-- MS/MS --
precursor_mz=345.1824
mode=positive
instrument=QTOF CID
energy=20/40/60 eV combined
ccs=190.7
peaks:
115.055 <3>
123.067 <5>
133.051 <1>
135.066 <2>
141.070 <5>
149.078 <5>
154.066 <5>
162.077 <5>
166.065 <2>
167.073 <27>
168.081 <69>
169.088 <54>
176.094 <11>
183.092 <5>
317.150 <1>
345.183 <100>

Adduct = [M+H]+
Neutral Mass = 344.1749
Precursor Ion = C20H21N6+
Fragments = 183.092 C12H11N2+; 176.094 C8H10N5+; 169.088 C12H11N+; 168.081 C12H10N+; 167.073 C12H9N+; 162.077 C7H8N5+; 154.066 C11H8N+
Formula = C20H20N6
Rdbe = 14
Groups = aniline nitrogen, benzene ring, pyridine, imidazole, pyrimidine
Smiles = n1cnc(N(CC)Cc2cccc(-c3ccncc3)c2)c2ncn(C)c12
